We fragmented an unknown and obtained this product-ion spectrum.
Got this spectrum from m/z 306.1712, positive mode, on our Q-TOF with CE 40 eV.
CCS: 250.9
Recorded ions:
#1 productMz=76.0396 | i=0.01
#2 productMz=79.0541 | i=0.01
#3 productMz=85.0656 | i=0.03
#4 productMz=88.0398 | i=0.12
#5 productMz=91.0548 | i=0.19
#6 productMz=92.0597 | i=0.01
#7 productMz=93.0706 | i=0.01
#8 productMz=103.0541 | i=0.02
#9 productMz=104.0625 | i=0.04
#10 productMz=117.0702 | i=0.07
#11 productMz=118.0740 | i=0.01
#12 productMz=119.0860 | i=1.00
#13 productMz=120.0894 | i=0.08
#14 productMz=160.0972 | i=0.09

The [M+H]+ assignment implies a neutral mass of 306.1712 - 1.0073 = 305.1639 Da.
Mass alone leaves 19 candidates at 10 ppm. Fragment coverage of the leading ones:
C10H23N7O2S +1.7 ppm, 89%
C17H23NO4 +4.0 ppm, 94%
C11H24N5O3P +7.4 ppm, 94%
C10H20FN7O3 +9.0 ppm, 94%
Coverage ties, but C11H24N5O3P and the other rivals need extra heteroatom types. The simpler C17H23NO4 is right (+4.0 ppm; RDBE 7).
Product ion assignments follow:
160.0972 C7H14NO3+, loss of C10H10O
119.0860 C9H11+, loss of C8H13NO4
117.0702 C9H9+, loss of C8H15NO4
104.0625 C8H8+, loss of C9H16NO4
91.0548 C7H7+, loss of C10H17NO4; benzyl/tropylium
88.0398 C3H6NO2+, loss of C14H18O2
85.0656 C5H9O+, loss of C12H15NO3
Formula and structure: C17H23NO4; CCc1ccc(CC(=O)N(CC(=O)O)C2CCOCC2)cc1
